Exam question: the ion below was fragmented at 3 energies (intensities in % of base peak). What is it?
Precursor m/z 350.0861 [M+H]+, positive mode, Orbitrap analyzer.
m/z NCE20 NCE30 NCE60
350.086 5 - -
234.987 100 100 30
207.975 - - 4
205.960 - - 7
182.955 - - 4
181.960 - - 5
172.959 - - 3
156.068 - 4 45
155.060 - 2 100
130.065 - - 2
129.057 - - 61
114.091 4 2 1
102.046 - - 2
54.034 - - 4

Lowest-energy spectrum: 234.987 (C10H8BrN2+) on top. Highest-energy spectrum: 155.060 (C10H7N2+) on top.
1. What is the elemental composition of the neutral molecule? C16H20BrN3O
2. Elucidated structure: CCC1CN(Cc2cnn(-c3ccc(Br)cc3)c2)CC1O
